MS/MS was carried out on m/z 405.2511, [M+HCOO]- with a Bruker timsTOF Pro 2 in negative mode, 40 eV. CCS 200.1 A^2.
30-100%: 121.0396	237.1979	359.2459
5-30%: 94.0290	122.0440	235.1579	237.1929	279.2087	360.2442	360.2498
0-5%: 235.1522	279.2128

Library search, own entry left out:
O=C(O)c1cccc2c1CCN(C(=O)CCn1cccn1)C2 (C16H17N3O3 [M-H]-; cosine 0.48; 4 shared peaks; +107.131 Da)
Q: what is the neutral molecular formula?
C20H32N4O2
Looking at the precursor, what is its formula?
C21H33N4O4-
Which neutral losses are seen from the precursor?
CH2O2 (formic acid from the adduct) to 359.2459
Q: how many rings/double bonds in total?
7
Structure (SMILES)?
C1(C)CN(C(=O)CCc2c[nH]cn2)CC1CNC(=O)CC1CCCCC1
